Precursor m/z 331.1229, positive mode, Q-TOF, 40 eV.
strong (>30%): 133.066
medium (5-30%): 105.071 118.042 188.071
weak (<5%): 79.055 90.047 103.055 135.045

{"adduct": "[M+H]+", "neutral_mass": "330.1150", "precursor_ion": "C16H19N4O2S+", "formula": "C16H18N4O2S", "name": "4-ethyl-3-({[5-(3-methoxyphenyl)-1,3-oxazol-2-yl]methyl}sulfanyl)-5-methyl-4H-1,2,4-triazole", "smiles": "CCn1c(C)nnc1SCc1ncc(-c2cccc(OC)c2)o1"}
